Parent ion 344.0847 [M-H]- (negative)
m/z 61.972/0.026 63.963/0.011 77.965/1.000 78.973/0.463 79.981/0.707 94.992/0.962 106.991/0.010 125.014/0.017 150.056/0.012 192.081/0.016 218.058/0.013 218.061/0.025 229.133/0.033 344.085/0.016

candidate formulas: C14H20ClN3O3S (+1.7 ppm), C12H16FN5O4S (+3.7 ppm), C10H16FN9S2 (-10.0 ppm); 89 CHNOPSFCl formulas within 10 ppm
formula: C14H20ClN3O3S
fragments: 229.133 C14H17N2O-, 94.992 H3N2O2S-, 79.981 H2NO2S-, 78.973 HNO2S-, 77.965 NO2S-
smiles: Cc1ccc(C(=O)N2CCCCC2CNS(N)(=O)=O)c(Cl)c1
instrument: Bruker timsTOF Pro 2
collision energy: 40 eV
ccs: 178.7
